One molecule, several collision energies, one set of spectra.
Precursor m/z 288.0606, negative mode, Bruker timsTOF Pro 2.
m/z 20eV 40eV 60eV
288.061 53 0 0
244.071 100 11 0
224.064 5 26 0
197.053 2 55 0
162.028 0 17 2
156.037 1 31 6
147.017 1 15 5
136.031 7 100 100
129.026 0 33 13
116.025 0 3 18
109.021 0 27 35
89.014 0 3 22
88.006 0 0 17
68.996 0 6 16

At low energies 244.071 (C10H9F3N3O-) dominates the spectrum; 136.031 (C6H3FN3-) does so at high energies.
{"adduct": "[M-H]-", "formula": "C11H10F3N3O3", "smiles": "O=C(O)C1CC1C(=O)NCc1nccc(C(F)(F)F)n1"}
